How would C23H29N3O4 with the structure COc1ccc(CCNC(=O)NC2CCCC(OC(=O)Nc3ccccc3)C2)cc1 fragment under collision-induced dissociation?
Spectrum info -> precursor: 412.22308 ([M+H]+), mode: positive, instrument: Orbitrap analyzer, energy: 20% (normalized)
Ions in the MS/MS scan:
low abundance, up to 5%: 195.11266. less abundant, 5 to 30%: 235.14414 / 138.05489 / 142.08618. abundant, over 30%: 275.17557 / 152.10689 / 135.08034 / 98.09631.
